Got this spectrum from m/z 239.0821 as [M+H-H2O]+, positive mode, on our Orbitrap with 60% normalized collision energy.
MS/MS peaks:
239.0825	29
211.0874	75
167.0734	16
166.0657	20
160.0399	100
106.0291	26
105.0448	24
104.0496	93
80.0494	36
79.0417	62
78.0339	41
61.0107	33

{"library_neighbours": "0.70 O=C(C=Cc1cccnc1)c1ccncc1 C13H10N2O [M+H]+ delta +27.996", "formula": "C14H12N2O3", "rdbe": "10", "smiles": "Cc1cccc(C(=O)O)c1NC(=O)c1ccncc1"}
